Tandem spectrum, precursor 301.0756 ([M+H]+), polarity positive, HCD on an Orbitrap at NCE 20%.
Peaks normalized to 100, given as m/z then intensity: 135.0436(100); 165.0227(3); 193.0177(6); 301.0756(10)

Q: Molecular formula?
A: C14H12N4O2S
Q: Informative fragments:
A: 135.0436 = methylenedioxybenzyl or methoxybenzoyl
Q: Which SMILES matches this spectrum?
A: COc1ccc(C(=O)CSc2ncnc3nc[nH]c23)cc1
Q: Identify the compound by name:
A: 1-(4-methoxyphenyl)-2-(7H-purin-6-ylsulfanyl)ethanone
